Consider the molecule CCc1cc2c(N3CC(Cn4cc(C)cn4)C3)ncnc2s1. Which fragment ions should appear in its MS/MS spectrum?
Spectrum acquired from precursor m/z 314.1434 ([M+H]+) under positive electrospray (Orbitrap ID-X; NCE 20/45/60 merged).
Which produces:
m/z (Th),I (%)
70.0650,4
94.0650,3
95.0602,10
97.0104,4
108.0807,2
135.0914,27
163.0324,8
177.0354,3
192.0588,49
217.0668,23
232.0903,100
314.1433,97
